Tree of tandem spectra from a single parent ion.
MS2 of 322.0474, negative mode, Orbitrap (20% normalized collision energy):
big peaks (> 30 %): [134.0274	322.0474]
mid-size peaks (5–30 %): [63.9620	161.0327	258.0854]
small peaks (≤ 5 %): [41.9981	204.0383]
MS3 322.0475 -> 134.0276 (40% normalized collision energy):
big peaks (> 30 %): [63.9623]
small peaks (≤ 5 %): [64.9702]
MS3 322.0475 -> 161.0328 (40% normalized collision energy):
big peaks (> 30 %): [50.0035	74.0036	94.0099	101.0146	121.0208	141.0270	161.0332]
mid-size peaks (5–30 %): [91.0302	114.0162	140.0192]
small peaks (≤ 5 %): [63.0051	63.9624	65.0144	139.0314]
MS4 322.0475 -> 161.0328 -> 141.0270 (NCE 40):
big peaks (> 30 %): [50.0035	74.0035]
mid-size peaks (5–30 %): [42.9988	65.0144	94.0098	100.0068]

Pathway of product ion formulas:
C11H11F3N3O3S- -(C7H3F3N2O)-> C4H8NO2S-
C11H11F3N3O3S- -(C5H7NO3S)-> C6H4F3N2- -(FH)-> C6H3F2N2-
- Identify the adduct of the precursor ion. [M-H]-
- Top-ranked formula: C11H12F3N3O3S
- Can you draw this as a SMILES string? O=C(Nc1ccc(C(F)(F)F)nc1)N1CCS(=O)(=O)CC1
